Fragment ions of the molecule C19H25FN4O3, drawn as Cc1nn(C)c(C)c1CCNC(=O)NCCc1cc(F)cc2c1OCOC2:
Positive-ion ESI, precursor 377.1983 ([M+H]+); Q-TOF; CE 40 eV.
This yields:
m/z 123.0609 relInt 7 ion C8H8F+,
m/z 137.1076 relInt 100 ion C8H13N2+,
m/z 151.0561 relInt 69 ion C9H8FO+,
m/z 154.1344 relInt 10 ion C8H16N3+,
m/z 168.0824 relInt 5 ion C9H11FNO+,
m/z 180.1138 relInt 43,
m/z 194.0619 relInt 2 ion C10H9FNO2+
Ion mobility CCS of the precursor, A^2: 175.5
